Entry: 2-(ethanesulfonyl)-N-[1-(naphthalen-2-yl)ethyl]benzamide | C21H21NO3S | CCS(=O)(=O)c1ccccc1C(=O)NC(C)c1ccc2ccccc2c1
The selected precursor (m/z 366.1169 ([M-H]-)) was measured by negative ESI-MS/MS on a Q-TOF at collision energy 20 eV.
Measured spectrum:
63.9642 7
141.0022 15
169.0333 100
195.0116 3
196.0771 4
274.1256 9
366.1168 40
Collision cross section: 190.2
